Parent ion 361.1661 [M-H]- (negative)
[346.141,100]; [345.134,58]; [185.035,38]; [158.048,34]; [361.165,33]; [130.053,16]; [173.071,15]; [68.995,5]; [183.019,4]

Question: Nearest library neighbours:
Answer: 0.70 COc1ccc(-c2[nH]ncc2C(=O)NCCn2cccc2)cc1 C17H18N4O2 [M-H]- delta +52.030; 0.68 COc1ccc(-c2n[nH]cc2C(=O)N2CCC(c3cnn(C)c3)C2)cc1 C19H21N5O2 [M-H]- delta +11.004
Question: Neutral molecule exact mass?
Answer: 362.1743
Question: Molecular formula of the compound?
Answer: C21H22N4O2
Question: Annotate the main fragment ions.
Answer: 346.141 C20H18N4O2-; 345.134 C20H17N4O2-; 185.035 C10H5N2O2-; 183.019 C10H3N2O2-; 173.071 C10H9N2O-; 158.048 C9H6N2O-; 130.053 C8H6N2-
Question: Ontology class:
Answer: Azoles / Pyrazoles
Question: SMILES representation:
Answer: N(C(=O)c1ccc(-c2cn[nH]c2)cc1OC)c1ccc2c(c1)CCNCC2
Question: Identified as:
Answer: Melk-ti
Question: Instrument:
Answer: Orbitrap ID-X
Question: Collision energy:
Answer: 45% (normalized)
